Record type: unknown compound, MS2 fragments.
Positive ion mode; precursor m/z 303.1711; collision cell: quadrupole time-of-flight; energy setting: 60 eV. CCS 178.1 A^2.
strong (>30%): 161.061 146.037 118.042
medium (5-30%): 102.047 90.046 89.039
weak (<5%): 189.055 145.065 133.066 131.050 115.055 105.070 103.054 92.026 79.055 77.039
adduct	[M+H]+
neutral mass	302.1630
precursor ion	C17H23N2O3+
fragments	161.061 C10H9O2+; 146.037 C9H6O2+; 118.042 C8H6O+
diagnostic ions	77.039 = phenyl
formula	C17H22N2O3
rdbe	8
groups	amide; methoxy; secondary amine; benzene ring; piperidine
smiles	CNC1CCCN(C(=O)C2=Cc3cc(OC)ccc3OC2)C1
